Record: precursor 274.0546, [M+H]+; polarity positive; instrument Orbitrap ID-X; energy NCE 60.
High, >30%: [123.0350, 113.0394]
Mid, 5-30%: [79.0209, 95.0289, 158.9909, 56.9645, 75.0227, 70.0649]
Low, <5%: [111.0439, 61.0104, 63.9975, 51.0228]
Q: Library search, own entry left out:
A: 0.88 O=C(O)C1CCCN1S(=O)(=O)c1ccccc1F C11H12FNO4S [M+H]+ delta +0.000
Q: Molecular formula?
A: C11H12FNO4S
Q: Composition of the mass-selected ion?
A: C11H13FNO4S+
Q: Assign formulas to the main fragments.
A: 158.9909 C6H4FO2S+; 123.0350 C3H9NO2S+; 95.0289 C6H4F+
Q: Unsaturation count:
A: 6
